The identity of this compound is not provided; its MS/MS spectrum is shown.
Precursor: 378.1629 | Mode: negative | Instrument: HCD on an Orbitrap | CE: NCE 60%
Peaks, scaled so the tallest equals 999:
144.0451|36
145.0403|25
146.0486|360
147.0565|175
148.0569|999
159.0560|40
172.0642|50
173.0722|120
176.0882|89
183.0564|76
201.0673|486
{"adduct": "[M-H]-", "formula": "C22H22FN3O2", "smiles": "O=C(CCCc1ccc2[nH]c(=O)[nH]c2c1)N1CC2(CCC2)c2c(F)cccc21"}
